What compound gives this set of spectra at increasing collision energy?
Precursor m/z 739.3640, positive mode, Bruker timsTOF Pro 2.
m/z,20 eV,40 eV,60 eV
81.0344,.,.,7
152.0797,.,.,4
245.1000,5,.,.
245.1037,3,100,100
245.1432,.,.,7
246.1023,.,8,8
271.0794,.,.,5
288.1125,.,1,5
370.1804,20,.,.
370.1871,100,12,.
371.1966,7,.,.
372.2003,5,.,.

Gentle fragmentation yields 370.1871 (C19H24N5O3+) as the main ion, while stronger fragmentation makes 245.1037 (C12H13N4O2+) the main ion.
{"adduct": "[2M+H]+", "fragments": "370.1871 C19H24N5O3+, 245.1037 C12H13N4O2+", "formula": "C19H23N5O3", "smiles": "CC1CCCC1NC(=O)N1CCN(c2oc(-c3ccco3)nc2C#N)CC1"}
